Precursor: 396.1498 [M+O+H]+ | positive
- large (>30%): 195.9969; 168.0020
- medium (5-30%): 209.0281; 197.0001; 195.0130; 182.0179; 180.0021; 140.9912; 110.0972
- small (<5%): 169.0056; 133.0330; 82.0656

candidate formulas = C17H22FN5O2S (-0.6 ppm), C19H23ClFN3O2 (+3.5 ppm), C14H21ClF3N7 (-6.1 ppm), C10H27Cl2N7O4 (-6.7 ppm), C12H28ClFN3O5P (+9.7 ppm); 93 CHNOPSFCl formulas within 10 ppm
formula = C19H23ClFN3O2
rdbe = 9
groups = amide; tertiary amine; benzene ring; pyrrolidine; aryl fluoride; aryl chloride
name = 3-(2-chloro-6-fluorophenyl)-5-methyl-N-[4-methyl-1-(propan-2-yl)pyrrolidin-3-yl]-1,2-oxazole-4-carboxamide
smiles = C(C)(C)N1CC(C)C(NC(=O)c2c(-c3c(F)cccc3Cl)noc2C)C1
instrument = Bruker timsTOF Pro 2
collision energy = 60 eV
ccs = 189.1
